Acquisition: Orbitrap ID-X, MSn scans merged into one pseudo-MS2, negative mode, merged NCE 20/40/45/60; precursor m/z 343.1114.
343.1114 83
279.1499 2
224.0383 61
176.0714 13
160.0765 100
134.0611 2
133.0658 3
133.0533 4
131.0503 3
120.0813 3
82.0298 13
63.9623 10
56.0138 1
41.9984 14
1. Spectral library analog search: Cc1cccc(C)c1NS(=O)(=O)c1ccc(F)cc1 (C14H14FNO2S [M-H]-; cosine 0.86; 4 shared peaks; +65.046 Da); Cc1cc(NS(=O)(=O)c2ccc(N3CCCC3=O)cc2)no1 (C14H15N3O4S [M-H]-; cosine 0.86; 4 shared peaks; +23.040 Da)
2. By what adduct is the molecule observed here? [M-H]-
3. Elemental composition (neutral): C18H20N2O3S
4. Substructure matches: lactam; aniline nitrogen; sulfonamide; benzene ring
5. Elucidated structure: Cc1cccc(C)c1NS(=O)(=O)c1ccc(C2CNC(=O)C2)cc1
